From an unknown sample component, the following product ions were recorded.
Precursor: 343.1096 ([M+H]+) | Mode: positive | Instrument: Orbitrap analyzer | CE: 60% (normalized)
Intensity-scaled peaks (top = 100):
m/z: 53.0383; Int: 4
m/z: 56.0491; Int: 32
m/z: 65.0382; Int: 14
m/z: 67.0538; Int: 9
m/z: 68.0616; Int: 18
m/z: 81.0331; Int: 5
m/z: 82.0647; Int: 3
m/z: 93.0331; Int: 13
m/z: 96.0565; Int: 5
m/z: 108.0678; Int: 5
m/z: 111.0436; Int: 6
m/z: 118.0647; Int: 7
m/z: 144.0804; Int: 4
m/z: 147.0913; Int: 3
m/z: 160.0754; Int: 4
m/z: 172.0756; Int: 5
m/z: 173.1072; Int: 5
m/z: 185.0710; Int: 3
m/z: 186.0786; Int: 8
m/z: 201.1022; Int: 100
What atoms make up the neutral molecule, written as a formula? C18H18N2O3S. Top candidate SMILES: Cc1c(CS(=O)(=O)c2ccccc2)c(=O)n(-c2ccccc2)n1C. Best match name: 1,5-dimethyl-2-phenyl-4-[(phenylsulfonyl)methyl]-1,2-dihydro-3H-pyrazol-3-one.
